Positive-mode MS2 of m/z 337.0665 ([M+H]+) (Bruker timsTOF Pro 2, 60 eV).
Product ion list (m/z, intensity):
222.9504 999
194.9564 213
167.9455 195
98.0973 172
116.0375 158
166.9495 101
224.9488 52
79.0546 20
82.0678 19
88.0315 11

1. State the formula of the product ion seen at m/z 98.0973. C6H12N+
2. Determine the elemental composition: C14H17BrN4O
3. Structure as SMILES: CC1CC(NC(=O)c2n[nH]c3ccc(Br)cc23)CCN1
